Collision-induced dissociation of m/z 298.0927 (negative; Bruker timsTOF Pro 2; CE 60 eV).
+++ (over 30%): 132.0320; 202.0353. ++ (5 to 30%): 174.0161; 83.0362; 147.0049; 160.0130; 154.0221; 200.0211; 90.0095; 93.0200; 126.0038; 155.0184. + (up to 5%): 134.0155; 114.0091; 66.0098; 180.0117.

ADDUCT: [M-H]-
NEUTRAL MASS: 299.0994
FRAGMENTS: 202.0353 C6H3F3N5-; 154.0221 C6H2F2N3-; 132.0320 C5H2N5-
FORMULA: C12H12F3N5O
SMILES: OCC1C=CC(Nc2cc(C(F)(F)F)nc3ncnn23)C1
